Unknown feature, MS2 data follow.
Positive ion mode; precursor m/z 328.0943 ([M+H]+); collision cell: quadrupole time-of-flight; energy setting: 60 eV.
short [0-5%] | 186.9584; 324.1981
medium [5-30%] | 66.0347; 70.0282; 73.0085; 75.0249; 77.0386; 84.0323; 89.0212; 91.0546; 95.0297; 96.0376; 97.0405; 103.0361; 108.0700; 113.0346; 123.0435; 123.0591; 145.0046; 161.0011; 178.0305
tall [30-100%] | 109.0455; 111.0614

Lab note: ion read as [M+H]+, so M = 328.0943 - 1.0073 = 327.0870 Da.
68 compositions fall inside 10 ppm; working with C11H16F3N3O3S (+1.8 ppm; RDBE 4).
Candidate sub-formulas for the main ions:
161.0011 C4H5N2O3S+, loss of C7H12F3N
103.0361 C5H5F2+, loss of C6H12FN3O3S
89.0212 C4H3F2+, loss of C7H14FN3O3S
84.0323 C3H4N2O+, loss of C8H13F3NO2S
77.0386 C6H5+, loss of C5H12F3N3O3S
Substructure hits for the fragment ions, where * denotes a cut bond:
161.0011 *S(=O)(=O)c1c(N)noc1C
84.0323 *c1onc(N)c1*
The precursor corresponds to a C11H16F3N3O3S species with structure FC(F)(F)C1CCC(NS(=O)(=O)c2c(N)noc2C)CC1.
